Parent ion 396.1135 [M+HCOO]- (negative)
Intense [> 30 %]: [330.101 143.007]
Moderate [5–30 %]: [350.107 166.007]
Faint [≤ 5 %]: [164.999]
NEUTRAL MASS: 351.1150
FORMULA: C17H19ClFN3O2
NEUTRAL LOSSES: CH2O2 (formic acid from the adduct) to 350.107
SMILES: Clc1cccc(CC(=O)NC2CCOC2c2cn(C)nc2C)c1F
INSTRUMENT: Bruker timsTOF Pro 2
COLLISION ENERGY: stepped 20/40/60 eV
CCS: 189.3
